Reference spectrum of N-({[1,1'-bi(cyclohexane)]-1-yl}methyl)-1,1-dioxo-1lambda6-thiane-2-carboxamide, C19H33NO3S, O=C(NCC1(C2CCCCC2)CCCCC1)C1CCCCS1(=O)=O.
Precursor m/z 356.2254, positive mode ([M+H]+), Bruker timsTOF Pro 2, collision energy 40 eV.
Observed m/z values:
* mz:178.0542 ab:17 <C6H12NO3S+>
* mz:161.0271 ab:24 <C6H9O3S+>
* mz:123.1173 ab:22 <C9H15+>
* mz:109.1016 ab:28 <C8H13+>
* mz:97.1015 ab:100 <C7H13+>
* mz:95.0859 ab:29 <C7H11+>
* mz:83.0857 ab:67 <C6H11+>
* mz:81.0700 ab:31 <C6H9+>
